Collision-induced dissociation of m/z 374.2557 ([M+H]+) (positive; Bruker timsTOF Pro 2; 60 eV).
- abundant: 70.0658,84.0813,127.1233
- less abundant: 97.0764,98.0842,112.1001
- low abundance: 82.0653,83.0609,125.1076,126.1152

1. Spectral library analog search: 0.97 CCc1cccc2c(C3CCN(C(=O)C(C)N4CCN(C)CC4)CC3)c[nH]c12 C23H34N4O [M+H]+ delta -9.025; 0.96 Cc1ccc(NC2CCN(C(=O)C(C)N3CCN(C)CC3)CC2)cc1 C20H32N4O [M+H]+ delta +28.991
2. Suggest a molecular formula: C20H31N5O2
3. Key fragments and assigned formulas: 127.1233 C7H15N2+; 112.1001 C6H12N2+; 98.0842 C5H10N2+; 84.0813 C5H10N+; 70.0658 C4H8N+
4. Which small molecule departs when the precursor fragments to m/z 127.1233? C13H17N3O2
5. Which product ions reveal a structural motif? 84.0813 = tetrahydropyridinium (piperidine type)
6. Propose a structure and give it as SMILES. CC(C(=O)N1CCC(CNC(=O)c2ccccn2)CC1)N1CCN(C)CC1
7. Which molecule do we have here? N-({1-[2-(4-methylpiperazin-1-yl)propanoyl]piperidin-4-yl}methyl)pyridine-2-carboxamide
